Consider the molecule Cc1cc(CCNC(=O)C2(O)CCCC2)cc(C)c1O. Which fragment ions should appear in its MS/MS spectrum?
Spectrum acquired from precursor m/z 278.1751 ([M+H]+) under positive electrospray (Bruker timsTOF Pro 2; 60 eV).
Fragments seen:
s (30-100%): m/z 77.0393 [C6H5+], 79.0549 [C6H7+], 91.0550 [C7H7+], 105.0705 [C8H9+], 115.0545 [C9H7+], 116.0623 [C9H8+]
m (5-30%): m/z 93.0709 [C7H9+], 103.0546 [C8H7+], 119.0862 [C9H11+], 121.1018 [C9H13+], 128.0626 [C10H8+], 129.0700 [C10H9+], 131.0870 [C10H11+], 133.0653 [C9H9O+], 134.0731 [C9H10O+], 149.0963 [C10H13O+]
